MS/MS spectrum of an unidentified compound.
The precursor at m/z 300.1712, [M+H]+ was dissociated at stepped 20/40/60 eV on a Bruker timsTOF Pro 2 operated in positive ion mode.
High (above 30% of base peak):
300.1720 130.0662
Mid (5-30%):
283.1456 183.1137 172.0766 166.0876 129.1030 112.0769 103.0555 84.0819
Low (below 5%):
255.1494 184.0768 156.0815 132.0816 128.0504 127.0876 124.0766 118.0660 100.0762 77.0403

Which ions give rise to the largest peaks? 283.1456 C17H19N2O2+; 183.1137 C9H15N2O2+; 172.0766 C11H10NO+; 166.0876 C9H12NO2+; 130.0662 C9H8N+; 129.1030 C6H13N2O+; 112.0769 C6H10NO+; 84.0819 C5H10N+. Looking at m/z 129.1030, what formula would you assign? C6H13N2O+. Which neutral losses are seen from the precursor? H3N (ammonia) to 283.1456. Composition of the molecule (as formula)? C17H21N3O2. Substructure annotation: amide, benzene ring, indole, piperidine. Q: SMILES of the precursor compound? NC(=O)C1CCCN(C(=O)CCn2ccc3ccccc32)C1. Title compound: 1-[3-(1H-indol-1-yl)propanoyl]piperidine-3-carboxamide.
